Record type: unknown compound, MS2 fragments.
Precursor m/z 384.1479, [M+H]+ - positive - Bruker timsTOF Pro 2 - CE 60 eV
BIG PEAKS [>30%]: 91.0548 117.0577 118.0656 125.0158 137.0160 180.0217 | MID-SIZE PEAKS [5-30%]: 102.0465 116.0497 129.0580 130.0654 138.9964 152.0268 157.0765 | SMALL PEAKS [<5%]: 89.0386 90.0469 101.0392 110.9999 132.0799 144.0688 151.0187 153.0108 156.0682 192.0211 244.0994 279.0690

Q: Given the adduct [M+H]+, what is the neutral mass? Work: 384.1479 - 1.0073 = 383.1406 Da.
Of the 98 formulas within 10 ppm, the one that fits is C21H22ClN3O2 (+1.5 ppm, RDBE 12).
Sub-formulas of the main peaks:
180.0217 C9H7ClNO+, loss of C12H16N2O
125.0158 C7H6Cl+, loss of C14H17N3O2; chlorobenzyl
118.0656 C8H8N+, loss of C13H15ClN2O2
117.0577 C8H7N+, loss of C13H16ClN2O2
91.0548 C7H7+, loss of C14H16ClN3O2; benzyl/tropylium
Which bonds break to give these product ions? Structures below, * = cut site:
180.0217 *c1ncc(-c2ccc(Cl)cc2)o1
118.0656 *CNc1ccccc1C*
117.0577 *CNc1ccccc1C*
91.0548 *Cc1ccccc1*
Spectrum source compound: Clc1ccc(-c2cnc(CNc3ccccc3CN3CCOCC3)o2)cc1, C21H22ClN3O2.
